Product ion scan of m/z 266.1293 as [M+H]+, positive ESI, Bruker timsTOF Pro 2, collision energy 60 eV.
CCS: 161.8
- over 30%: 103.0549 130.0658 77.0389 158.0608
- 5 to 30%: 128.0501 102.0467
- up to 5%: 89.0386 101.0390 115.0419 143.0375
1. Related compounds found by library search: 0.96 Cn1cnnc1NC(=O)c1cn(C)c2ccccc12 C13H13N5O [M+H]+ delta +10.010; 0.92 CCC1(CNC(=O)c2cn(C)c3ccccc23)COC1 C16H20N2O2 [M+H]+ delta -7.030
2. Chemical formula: C16H15N3O
3. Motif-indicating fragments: 130.0658 = indolylmethyl (quinolinium), 77.0389 = phenyl
4. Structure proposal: Cn1cc(C(=O)NCc2ccccn2)c2ccccc21
